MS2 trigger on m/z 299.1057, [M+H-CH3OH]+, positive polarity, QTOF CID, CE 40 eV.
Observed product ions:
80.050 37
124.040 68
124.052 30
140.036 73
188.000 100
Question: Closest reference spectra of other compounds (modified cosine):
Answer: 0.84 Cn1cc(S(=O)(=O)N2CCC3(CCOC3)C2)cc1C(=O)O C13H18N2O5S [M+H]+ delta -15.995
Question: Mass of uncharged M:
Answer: 330.1249
Question: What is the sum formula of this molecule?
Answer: C14H22N2O5S
Question: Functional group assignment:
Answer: carboxylic acid; methoxy; sulfonamide
Question: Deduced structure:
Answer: COCC1(CCNS(=O)(=O)c2cc(C(=O)O)n(C)c2)CCC1
